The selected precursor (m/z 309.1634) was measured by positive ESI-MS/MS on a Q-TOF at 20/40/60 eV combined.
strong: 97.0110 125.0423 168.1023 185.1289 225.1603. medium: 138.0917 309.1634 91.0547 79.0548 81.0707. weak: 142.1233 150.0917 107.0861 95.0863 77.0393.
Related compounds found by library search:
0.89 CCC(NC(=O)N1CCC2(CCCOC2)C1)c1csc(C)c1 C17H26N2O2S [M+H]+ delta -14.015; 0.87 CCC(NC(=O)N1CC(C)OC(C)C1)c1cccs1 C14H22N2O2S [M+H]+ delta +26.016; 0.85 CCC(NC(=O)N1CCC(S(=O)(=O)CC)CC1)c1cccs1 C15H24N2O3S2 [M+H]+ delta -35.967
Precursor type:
[M+H]+
What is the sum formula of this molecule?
C16H24N2O2S
Fragment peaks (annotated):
225.1603 C12H21N2O2+, 185.1289 C9H17N2O2+, 168.1023 C9H14NO2+, 138.0917 C8H12NO+, 125.0423 C7H9S+, 97.0110 C5H5S+, 91.0547 C7H7+, 79.0548 C6H7+
Deduced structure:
c1ccc(C(CC)NC(=O)N2CCC3(CCOCC3)C2)s1
Any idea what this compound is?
N-[1-(thiophen-2-yl)propyl]-8-oxa-2-azaspiro[4.5]decane-2-carboxamide
